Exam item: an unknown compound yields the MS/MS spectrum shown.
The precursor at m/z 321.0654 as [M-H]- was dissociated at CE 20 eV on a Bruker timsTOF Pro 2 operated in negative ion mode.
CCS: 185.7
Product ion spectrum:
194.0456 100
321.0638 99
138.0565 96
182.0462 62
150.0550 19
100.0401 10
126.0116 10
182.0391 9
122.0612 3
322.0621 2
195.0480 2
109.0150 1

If [M-H]- is correct, the neutral compound is 321.0654 + 1.0073 = 322.0727 Da.
Mass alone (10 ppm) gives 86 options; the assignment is C15H15ClN2O4, error +2.0 ppm, RDBE 9.
The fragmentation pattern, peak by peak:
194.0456 C9H8NO4-, loss of C6H6ClN
182.0462 C8H8NO4-, loss of C7H6ClN
182.0391 C9H9ClNO-, loss of C6H5NO3
150.0550 C8H8NO2-, loss of C7H6ClNO2
138.0565 C7H8NO2-, loss of C8H6ClNO2
126.0116 C6H5ClN-, loss of C9H9NO4
100.0401 C4H6NO2-, loss of C11H8ClNO2
Structural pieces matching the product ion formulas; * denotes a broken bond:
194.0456 *CC(CC(*)=O)C(=O)NC1(C(=O)O)CC1
182.0462 *C(=O)CC(*)C(=O)NC1(C(=O)O)CC1
182.0391 *CC(=O)N(C*)c1ccc(Cl)cc1
126.0116 *N(*)c1ccc(Cl)cc1
It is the C15H15ClN2O4 compound drawn as O=C(NC1(C(=O)O)CC1)C1CC(=O)N(c2ccc(Cl)cc2)C1.
